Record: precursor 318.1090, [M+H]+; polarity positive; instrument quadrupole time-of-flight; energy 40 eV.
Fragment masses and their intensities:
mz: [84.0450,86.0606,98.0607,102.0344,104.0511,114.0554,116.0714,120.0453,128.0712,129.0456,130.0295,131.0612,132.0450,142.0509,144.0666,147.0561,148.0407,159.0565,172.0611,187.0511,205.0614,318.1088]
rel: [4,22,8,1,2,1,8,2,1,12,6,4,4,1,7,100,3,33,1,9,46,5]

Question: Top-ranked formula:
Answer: C15H15N3O5
Question: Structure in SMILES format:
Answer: O=C(O)C1COCCN1C(=O)Cn1cnc2ccccc2c1=O
